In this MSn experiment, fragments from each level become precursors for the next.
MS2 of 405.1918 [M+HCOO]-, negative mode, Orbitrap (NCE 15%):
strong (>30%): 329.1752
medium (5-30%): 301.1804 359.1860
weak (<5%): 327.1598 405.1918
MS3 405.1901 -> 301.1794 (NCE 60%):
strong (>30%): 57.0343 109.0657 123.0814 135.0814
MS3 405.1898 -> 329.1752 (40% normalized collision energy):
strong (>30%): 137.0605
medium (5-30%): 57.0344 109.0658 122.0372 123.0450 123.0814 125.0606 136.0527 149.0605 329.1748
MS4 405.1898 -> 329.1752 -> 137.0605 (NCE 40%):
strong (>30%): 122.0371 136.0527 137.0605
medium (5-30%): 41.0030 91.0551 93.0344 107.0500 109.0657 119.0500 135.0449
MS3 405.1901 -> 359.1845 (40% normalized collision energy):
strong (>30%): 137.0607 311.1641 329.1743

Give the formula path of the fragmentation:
C22H29O7- -(C3H4O4)-> C19H25O3-
C22H29O7- -(C2H4O3)-> C20H25O4- -(C12H16O2)-> C8H9O2-
C22H29O7- -(CH2O2)-> C21H27O5-
Neutral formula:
C21H28O5
Identify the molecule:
cortisone
Please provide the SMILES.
CC12CCC(=O)C=C1CCC1C2C(=O)CC2(C)C1CCC2(O)C(=O)CO
